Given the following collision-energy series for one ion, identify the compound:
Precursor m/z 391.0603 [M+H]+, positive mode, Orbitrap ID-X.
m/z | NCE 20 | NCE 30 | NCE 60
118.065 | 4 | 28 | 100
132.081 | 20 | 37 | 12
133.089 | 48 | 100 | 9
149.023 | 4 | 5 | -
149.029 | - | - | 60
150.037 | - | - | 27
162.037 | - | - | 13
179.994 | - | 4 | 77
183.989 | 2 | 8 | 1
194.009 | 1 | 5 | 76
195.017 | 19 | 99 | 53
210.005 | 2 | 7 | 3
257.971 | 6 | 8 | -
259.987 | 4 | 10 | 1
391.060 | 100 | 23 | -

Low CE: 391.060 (C18H19N2O2S3+) most intense. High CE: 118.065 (C8H8N+) most intense.
Key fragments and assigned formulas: 259.987 C9H10NO2S3+, 195.017 C9H9NS2+, 194.009 C9H8NS2+, 179.994 C8H6NS2+, 162.037 C9H8NS+, 150.037 C8H8NS+, 149.029 C8H7NS+, 133.089 C9H11N+. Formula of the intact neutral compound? C18H18N2O2S3. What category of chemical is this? Organoheterocyclic compounds / Indoles and derivatives. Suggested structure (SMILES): Cc1csc(-c2cc(S(=O)(=O)N3c4ccccc4CC3C)c(C)s2)n1.
